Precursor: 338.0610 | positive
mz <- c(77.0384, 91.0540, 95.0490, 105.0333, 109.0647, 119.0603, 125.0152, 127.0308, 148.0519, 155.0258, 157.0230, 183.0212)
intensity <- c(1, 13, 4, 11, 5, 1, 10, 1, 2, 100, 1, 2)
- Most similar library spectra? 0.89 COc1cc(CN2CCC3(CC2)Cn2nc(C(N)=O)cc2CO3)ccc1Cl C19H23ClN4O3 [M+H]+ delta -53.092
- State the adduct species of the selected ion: [M+H]+
- Formula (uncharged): C16H16ClNO3S
- DBE: 9
- Assign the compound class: Carboxylic acids and derivatives / Amino acids, peptides, and analogues
- Structural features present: ester; methoxy; tertiary amine; thioether; benzene ring; aryl chloride
- Compound: clopidogrel thiolactone
- Candidate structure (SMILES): COC(=O)C(c1ccccc1Cl)N1CCC2SC(=O)C=C2C1
- Instrument: Orbitrap ID-X
- CE: NCE 60%
